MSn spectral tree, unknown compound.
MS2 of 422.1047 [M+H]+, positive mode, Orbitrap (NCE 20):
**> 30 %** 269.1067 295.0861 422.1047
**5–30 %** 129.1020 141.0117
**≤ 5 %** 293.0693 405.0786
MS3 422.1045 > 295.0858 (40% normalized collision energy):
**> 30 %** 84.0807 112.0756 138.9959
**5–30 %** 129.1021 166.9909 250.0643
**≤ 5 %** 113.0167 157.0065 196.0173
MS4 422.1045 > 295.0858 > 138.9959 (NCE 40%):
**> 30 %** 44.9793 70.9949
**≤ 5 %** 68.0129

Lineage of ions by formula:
C18H21ClN5O3S+ -(C6H6ClN)-> C12H15N4O3S+ -(C7H12N2O2)-> C5H3N2OS+
{"formula": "C18H20ClN5O3S", "smiles": "NC(=O)C1CCN(C(=O)Cc2csc(NC(=O)Nc3ccc(Cl)cc3)n2)CC1", "name": "1-[2-(2-{[(4-CHLOROPHENYL)CARBAMOYL]AMINO}-1,3-THIAZOL-4-YL)ACETYL]PIPERIDINE-4-CARBOXAMIDE"}
